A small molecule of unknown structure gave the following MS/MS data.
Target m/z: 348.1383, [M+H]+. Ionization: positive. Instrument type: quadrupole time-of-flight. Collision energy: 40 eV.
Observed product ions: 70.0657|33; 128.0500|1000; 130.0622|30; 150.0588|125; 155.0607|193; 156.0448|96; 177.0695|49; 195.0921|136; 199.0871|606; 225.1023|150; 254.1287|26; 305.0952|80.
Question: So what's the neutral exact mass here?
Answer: 347.1304
Question: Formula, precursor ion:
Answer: C17H22N3O3S+
Question: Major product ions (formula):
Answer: 225.1023 C14H13N2O+, 199.0871 C12H11N2O+, 195.0921 C13H11N2+, 155.0607 C10H7N2+, 128.0500 C9H6N+
Question: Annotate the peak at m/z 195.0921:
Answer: C13H11N2+
Question: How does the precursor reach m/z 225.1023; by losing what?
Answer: C3H9NO2S
Question: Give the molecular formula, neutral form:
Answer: C17H21N3O3S
Question: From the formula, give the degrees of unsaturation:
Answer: 9
Question: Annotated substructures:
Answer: amide; sulfone; tertiary amine; benzene ring; pyridine; piperazine
Question: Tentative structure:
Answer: CS(=O)(=O)CCN1CCN(C(=O)c2nccc3ccccc23)CC1
